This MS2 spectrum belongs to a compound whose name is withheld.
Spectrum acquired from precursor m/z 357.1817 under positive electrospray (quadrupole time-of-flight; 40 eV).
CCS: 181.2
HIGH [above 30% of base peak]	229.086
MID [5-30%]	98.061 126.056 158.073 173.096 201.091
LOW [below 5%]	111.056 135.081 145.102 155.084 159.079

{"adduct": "[M+H]+", "formula": "C20H24N2O4", "smiles": "Cc1ccc(OCc2ccc(C(=O)N3CCOC4CNCC43)o2)c(C)c1", "name": "(4aR,7aS)-4-{5-[(2,4-dimethylphenoxy)methyl]furan-2-carbonyl}-octahydropyrrolo[3,4-b][1,4]oxazine"}
